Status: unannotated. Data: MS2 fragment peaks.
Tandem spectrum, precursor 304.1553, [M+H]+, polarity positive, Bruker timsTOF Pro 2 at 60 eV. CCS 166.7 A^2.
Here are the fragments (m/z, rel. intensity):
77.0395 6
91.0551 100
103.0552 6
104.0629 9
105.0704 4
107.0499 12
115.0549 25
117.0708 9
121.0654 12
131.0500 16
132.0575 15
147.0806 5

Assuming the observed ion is [M+H]+, M is 304.1553 - 1.0073 = 303.1480 Da.
Accurate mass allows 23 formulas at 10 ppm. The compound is C17H21NO4 (+3.2 ppm, 8 rings plus double bonds).
Subformula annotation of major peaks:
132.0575 C9H8O+, loss of C8H14NO3
131.0500 C9H7O+, loss of C8H15NO3
121.0654 C8H9O+, loss of C9H13NO3
117.0708 C9H9+, loss of C8H13NO4
115.0549 C9H7+, loss of C8H15NO4
107.0499 C7H7O+, loss of C10H15NO3
104.0629 C8H8+, loss of C9H14NO4
103.0552 C8H7+, loss of C9H15NO4
91.0551 C7H7+, loss of C10H15NO4; benzyl/tropylium
Suggested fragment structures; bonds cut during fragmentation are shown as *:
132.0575 *C(*)Cc1ccccc1OC
131.0500 *C(*)Cc1ccccc1OC
121.0654 *Cc1ccccc1OC
107.0499 *c1ccccc1OC
Formula C17H21NO4 - structure COc1ccccc1CC(CNC(=O)C1CC=CC1)C(=O)O.
